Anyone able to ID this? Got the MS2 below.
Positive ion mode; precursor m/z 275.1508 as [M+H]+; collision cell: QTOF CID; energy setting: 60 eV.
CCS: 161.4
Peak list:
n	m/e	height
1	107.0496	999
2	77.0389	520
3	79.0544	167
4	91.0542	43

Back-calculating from [M+H]+, 275.1508 - 1.0073 yields a neutral mass of 274.1435 Da.
Accurate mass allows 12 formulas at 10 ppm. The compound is C14H18N4O2 (+2.0 ppm, 8 rings plus double bonds).
Peak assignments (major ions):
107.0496 C7H7O+, loss of C7H12N4O
91.0542 C7H7+, loss of C7H12N4O2; benzyl/tropylium
79.0544 C6H7+, loss of C8H12N4O2
77.0389 C6H5+, loss of C8H14N4O2; phenyl
Portions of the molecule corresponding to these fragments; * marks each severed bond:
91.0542 *Cc1cccc(*)c1
79.0544 *c1cccc(*)c1
77.0389 *c1cccc(*)c1
Result: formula C14H18N4O2, SMILES NC(=O)COc1cccc(CNCCn2cccn2)c1
